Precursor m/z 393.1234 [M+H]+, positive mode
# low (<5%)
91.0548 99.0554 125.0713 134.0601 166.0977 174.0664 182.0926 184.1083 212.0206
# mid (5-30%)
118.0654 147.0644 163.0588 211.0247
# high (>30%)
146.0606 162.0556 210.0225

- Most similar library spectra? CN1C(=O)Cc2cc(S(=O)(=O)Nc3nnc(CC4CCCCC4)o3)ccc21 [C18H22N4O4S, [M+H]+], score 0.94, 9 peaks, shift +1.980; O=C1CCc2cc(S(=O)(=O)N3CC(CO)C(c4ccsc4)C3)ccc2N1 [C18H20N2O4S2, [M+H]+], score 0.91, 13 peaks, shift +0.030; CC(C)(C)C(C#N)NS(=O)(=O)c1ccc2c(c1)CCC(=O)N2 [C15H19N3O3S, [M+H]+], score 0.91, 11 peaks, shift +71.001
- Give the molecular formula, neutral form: C17H20N4O5S
- Hallmark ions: 91.0548 = benzyl/tropylium
- Unsaturation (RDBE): 10
- Structure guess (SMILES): c1cc(S(=O)(=O)N2CCOC(c3nnc(CC)o3)C2)cc2c1NC(=O)CC2
- Instrument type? Bruker timsTOF Pro 2
- Collision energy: 40 eV
- Collision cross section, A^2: 193.1
